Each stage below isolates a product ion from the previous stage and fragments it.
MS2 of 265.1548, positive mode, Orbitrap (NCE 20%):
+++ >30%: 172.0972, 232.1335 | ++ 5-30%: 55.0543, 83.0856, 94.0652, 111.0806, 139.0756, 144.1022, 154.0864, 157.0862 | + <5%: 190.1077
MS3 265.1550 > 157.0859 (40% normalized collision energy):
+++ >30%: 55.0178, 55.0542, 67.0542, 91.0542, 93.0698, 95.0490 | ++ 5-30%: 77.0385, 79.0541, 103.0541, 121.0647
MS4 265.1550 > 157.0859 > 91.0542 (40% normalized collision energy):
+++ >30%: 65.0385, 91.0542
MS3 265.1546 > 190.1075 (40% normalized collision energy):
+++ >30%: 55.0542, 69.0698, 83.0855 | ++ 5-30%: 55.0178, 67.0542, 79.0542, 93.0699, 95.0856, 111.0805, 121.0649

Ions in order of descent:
C14H21N2O3+ -(C6H8N2)-> C8H13O3+ -(CH6O3)-> C7H7+
- Precursor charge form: [M+H]+
- What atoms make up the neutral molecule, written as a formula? C14H20N2O3
- Class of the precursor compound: Benzene and substituted derivatives
- Identified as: Vorinostat
- Structure, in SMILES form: O=C(CCCCCCC(=O)Nc1ccccc1)NO
